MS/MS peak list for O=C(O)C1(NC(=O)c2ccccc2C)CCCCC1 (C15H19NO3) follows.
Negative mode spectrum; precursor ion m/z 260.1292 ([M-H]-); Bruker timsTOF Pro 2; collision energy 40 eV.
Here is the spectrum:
DOMINANT (>30%) | 91.056; 214.124
INTERMEDIATE (5-30%) | 125.061; 134.062; 216.140
MINOR (<5%) | 124.075; 132.045; 157.052; 158.063
CCS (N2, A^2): 165.4
